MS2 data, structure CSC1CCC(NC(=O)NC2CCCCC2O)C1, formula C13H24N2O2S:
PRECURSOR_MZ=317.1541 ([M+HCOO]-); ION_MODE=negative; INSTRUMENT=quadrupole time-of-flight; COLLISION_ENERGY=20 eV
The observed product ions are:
strong (>30%): 223.1440 [C12H19N2O2-] 271.1482 [C13H23N2O2S-]
medium (5-30%): 140.0734 [C7H10NO2-] 141.0714 317.1533
CCS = 179.4
